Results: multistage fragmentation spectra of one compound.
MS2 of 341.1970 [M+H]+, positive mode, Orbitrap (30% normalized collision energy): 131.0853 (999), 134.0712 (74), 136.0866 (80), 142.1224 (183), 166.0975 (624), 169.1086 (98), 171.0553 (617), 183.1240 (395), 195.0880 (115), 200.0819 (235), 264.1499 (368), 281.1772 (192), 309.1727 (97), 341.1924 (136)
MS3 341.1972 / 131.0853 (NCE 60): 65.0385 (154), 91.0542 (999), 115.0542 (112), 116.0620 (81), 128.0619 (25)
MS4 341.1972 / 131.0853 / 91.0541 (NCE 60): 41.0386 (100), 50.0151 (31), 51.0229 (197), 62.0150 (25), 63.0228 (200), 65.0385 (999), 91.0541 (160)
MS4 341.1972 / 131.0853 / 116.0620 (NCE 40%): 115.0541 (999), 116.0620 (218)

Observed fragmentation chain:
C19H25N4O2+, minus C9H14N4O2 gives C10H11+, minus C3H4 gives C7H7+
C19H25N4O2+, minus C9H14N4O2 gives C10H11+, minus CH3 gives C9H8+
formula: C19H24N4O2
smiles: COCc1nc2n(n1)CCCC2NC(=O)C(c1ccccc1)C1CC1
